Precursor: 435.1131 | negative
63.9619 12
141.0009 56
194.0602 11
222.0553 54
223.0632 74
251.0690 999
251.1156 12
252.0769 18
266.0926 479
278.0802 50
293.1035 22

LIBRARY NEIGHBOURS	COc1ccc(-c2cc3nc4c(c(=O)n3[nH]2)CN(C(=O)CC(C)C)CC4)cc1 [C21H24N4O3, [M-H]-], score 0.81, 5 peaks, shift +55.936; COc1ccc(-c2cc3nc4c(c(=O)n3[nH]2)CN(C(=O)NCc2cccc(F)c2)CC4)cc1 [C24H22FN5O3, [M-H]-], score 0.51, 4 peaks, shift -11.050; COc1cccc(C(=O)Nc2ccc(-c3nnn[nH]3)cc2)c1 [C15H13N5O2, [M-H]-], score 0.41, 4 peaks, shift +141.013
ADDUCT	[M-H]-
FORMULA	C22H20N4O4S
FRAGMENTS	266.0926 C15H12N3O2-
SMILES	COc1ccc(-c2cc3nc4c(c(=O)n3[nH]2)CN(S(=O)(=O)c2ccccc2)CC4)cc1
INSTRUMENT	Orbitrap ID-X
COLLISION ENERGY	60% (normalized)
